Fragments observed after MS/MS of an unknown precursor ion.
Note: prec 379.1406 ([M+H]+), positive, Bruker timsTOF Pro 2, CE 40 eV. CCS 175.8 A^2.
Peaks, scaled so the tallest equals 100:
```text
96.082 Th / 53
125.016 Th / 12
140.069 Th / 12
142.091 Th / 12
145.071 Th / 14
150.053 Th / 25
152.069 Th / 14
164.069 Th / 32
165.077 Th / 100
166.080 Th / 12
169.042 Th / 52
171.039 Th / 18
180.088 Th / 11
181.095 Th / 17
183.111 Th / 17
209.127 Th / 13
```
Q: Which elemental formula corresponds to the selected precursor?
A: C17H23ClF3N2O2+
Q: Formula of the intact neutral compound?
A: C17H22ClF3N2O2
Q: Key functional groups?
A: amide; tertiary amine; benzene ring; trifluoromethyl; aryl chloride
Q: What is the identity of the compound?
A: 2-(4-chloro-2-methylphenoxy)-1-[4-(2,2,2-trifluoroethyl)-1,4-diazepan-1-yl]propan-1-one
Q: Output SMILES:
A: Cc1cc(Cl)ccc1OC(C)C(=O)N1CCCN(CC(F)(F)F)CC1
